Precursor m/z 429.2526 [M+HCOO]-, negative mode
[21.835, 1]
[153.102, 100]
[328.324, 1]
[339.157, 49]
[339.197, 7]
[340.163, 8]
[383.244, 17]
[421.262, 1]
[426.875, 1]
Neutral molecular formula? C22H32N4O2
What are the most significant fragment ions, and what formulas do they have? 383.244 C22H31N4O2-; 153.102 C8H13N2O-
Functional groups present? lactam; tertiary amine; urea; benzene ring; piperazine
Resolved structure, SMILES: CCC(CNC(=O)N1CC(=O)NC2CCCCC21)N1CCc2ccccc2C1
Instrument: Bruker timsTOF Pro 2
Energy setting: 40 eV
Collision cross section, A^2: 204.0
